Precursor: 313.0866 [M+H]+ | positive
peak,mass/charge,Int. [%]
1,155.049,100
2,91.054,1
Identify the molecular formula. C14H12N6OS
Any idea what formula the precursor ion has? C14H13N6OS+
Key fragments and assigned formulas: 155.049 C11H7O+
Substructures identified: amide; benzene ring
Structure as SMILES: Cn1nnc(NC(=S)NC(=O)c2cccc3ccccc23)n1
Instrument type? Orbitrap ID-X
Collision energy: NCE 20%
